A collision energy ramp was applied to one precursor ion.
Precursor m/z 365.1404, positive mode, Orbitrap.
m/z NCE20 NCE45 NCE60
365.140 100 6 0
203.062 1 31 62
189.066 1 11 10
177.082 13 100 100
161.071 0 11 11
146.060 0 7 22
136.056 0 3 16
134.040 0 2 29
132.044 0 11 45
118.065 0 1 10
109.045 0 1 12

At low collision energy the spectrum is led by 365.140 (C20H18FN4O2+); at high energy, 177.082 (C10H10FN2+) takes over.
Q: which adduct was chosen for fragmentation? [M+H]+. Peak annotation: 203.062 C11H8FN2O+, 189.066 C10H9N2O2+, 177.082 C10H10FN2+, 161.071 C9H9N2O+, 146.060 C9H8NO+, 132.044 C8H6NO+, 118.065 C8H8N+, 109.045 C7H6F+. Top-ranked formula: C20H17FN4O2. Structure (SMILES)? Cn1nc(-c2ccc(F)cc2)cc1C(=O)Nc1ccc2c(c1)C(=O)NCC2.
